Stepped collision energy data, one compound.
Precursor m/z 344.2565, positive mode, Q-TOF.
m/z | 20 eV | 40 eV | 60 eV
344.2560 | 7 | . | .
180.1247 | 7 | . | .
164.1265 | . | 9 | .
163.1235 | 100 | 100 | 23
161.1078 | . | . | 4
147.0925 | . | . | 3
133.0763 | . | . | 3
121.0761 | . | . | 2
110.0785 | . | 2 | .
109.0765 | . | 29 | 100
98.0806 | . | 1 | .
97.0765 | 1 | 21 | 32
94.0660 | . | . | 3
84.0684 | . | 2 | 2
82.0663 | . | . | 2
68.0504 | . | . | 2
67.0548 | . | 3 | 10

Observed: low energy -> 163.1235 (C10H15N2+) base peak; high energy -> 109.0765 (C6H9N2+) base peak.
adduct: [M+H]+
fragments: 163.1235 C10H15N2+, 109.0765 C6H9N2+, 97.0765 C5H9N2+
formula: C18H29N7
smiles: Cc1nc(CN2CCN(Cc3cn(C)nc3C3CCCC3)CC2)n[nH]1
